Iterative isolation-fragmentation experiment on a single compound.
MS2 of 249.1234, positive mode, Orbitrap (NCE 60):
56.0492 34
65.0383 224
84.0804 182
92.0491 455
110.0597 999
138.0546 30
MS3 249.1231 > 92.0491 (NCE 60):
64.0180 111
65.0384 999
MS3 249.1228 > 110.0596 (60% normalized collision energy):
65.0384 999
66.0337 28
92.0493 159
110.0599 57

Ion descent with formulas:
C13H17N2O3+ -(C7H11NO3)-> C6H6N+
C13H17N2O3+ -(C7H9NO2)-> C6H8NO+
1. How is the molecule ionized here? [M+H]+
2. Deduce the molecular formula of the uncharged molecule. C13H16N2O3
3. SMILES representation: Cc1cccc(C(=O)N2CCCCC2C(=O)O)n1
4. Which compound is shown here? 1-(6-methylpyridine-2-carbonyl)piperidine-2-carboxylic acid
